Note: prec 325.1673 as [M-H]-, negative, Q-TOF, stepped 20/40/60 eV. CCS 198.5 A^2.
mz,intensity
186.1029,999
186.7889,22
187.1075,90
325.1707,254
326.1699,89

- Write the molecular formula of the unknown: C18H22N4O2
- Identify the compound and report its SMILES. C1CCC(=O)NC1CC(=O)Nc1cccc(-n2nc(C)cc2C)c1
